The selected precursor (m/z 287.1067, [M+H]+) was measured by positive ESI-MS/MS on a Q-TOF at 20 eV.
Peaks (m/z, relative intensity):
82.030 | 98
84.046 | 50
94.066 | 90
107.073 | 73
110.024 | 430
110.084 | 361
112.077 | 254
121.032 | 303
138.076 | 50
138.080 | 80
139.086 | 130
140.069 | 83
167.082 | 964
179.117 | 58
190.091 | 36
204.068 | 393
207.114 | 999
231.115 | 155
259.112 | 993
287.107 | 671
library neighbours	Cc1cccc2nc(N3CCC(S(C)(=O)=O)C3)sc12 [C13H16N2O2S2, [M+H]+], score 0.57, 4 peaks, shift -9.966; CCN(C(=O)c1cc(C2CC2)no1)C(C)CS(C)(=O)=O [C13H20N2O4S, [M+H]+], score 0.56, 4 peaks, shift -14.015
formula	C12H18N2O4S
fragments	259.112 C11H19N2O3S+, 207.114 C11H15N2O2+, 204.068 C8H14NO3S+, 167.082 C8H11N2O2+, 121.032 C4H9O2S+, 112.077 C6H10NO+, 110.084 C6H10N2+, 110.024 C5H4NO2+
name	N-cyclopropyl-N-(1-methanesulfonylpropan-2-yl)-3-methyl-1,2-oxazole-5-carboxamide
smiles	Cc1cc(C(=O)N(C(C)CS(C)(=O)=O)C2CC2)on1
